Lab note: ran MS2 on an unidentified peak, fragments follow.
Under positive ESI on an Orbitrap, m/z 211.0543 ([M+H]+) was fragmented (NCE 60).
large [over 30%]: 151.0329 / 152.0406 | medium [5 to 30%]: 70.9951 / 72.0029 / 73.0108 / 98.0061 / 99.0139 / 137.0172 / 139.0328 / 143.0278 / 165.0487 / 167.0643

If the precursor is [M+H]+, then M = 211.0543 - 1.0073 = 210.0470 Da.
6 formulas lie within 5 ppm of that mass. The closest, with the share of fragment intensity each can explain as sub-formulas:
C17H6 +0.3 ppm, 0%
C9H7F5 +1.1 ppm, 0%
C6H11FN2O3S -2.0 ppm, 24%
C9H10N2O2S +3.5 ppm, 100%
C7H15O3PS -4.4 ppm, 11%
Assigned: C9H10N2O2S; ppm error +3.5; rings + double bonds 6.
Interpretation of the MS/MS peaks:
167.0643 C8H11N2S+, loss of carbon dioxide (CO2)
165.0487 C8H9N2S+, loss of formic acid (or H2O + CO) (CH2O2)
152.0406 C7H8N2S+, loss of C2H3O2
151.0329 C7H7N2S+, loss of C2H4O2
139.0328 C6H7N2S+, loss of C3H4O2
137.0172 C6H5N2S+, loss of C3H6O2
Substructure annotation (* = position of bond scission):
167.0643 *c1c(CC)nc2sc(C)cn12
165.0487 *c1c(CC)nc2sc(C)cn12
139.0328 *c1nc2sc(C)cn2c1*
137.0172 *c1nc2sc(C)cn2c1*
Solution: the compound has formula C9H10N2O2S and SMILES n12cc(C)sc1nc(CC)c2C(=O)O.
